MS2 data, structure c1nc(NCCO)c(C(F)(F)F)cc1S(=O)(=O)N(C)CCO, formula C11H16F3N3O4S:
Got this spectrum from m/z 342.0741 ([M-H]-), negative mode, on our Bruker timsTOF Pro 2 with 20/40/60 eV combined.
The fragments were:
MAJOR [over 30%]: [342.074 [C11H15F3N3O4S-]]
MODERATE [5 to 30%]: [134.029 / 145.015 / 173.033 [C7H4F3N2-] / 174.041 / 204.052 / 238.003 [C7H5F3N2O2S-]]
MINOR [up to 5%]: [208.976 [C6H2F3NO2S-] / 251.030 / 272.051 [C10H11FN3O3S-] / 298.047 [C9H11F3N3O3S-] / 322.067 [C11H14F2N3O4S-]]
Collision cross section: 170.6
